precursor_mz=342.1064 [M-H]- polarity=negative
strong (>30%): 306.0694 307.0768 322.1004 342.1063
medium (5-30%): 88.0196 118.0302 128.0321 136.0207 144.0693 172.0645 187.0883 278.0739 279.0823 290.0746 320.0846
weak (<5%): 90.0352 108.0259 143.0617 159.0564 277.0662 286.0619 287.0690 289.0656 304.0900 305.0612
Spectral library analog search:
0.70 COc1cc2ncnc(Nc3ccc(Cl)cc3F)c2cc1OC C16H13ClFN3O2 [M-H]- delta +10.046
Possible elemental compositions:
C18H15F2N3O2 (+1.3 ppm), C14H22N3O3PS (+5.0 ppm), C20H22ClNS (-7.2 ppm), C16H17N5O2S (+9.9 ppm); 70 CHNOPSFCl formulas within 10 ppm
Give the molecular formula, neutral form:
C18H15F2N3O2
Assigned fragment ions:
322.1004 C18H13FN3O2-, 307.0768 C17H10FN3O2-, 306.0694 C17H9FN3O2-, 172.0645 C10H8N2O-, 128.0321 C6H4F2N-
Translate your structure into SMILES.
COc1cccc(-c2nc(C(=O)Nc3ccc(F)cc3F)c(C)[nH]2)c1
Instrument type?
Bruker timsTOF Pro 2
Collision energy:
20/40/60 eV combined
Collision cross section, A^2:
182.6
